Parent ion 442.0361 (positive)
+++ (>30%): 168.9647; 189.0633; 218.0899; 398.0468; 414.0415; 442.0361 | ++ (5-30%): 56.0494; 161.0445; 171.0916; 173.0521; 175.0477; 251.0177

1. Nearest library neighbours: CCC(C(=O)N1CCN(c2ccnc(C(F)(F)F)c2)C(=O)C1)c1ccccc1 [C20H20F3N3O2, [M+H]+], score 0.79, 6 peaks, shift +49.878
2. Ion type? [M+H]+
3. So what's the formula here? C18H15BrF3N3O2
4. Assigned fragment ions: 414.0415 C17H16BrF3N3O+; 398.0468 C17H16BrF3N3+; 218.0899 C9H11F3N3+; 189.0633 C8H8F3N2+; 168.9647 C7H6Br+
5. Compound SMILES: O=C(Cc1ccccc1Br)N1CCN(c2ccnc(C(F)(F)F)c2)C(=O)C1
6. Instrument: Orbitrap ID-X, MSn scans merged into one pseudo-MS2
7. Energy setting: merged NCE 20/30/40/60
